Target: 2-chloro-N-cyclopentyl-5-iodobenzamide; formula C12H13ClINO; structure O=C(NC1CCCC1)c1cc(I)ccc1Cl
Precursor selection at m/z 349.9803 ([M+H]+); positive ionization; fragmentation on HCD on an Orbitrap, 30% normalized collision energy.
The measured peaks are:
- (44.013, 6) <CH2NO+>
- (69.070, 3) <C5H9+>
- (112.007, 5) <C6H5Cl+>
- (264.891, 18) <C7H3ClIO+>
- (281.918, 100) <C7H6ClINO+>
- (349.980, 14) <C12H14ClINO+>
